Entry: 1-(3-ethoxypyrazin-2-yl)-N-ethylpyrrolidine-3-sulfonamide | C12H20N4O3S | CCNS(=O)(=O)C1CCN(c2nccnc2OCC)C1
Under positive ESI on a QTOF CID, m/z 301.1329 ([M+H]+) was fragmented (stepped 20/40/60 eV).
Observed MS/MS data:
97.041 / 82, 147.056 / 96, 149.060 / 77, 164.083 / 983, 192.114 / 1000, 256.076 / 226, 273.103 / 93, 301.134 / 704
Ion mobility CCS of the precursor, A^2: 164.6
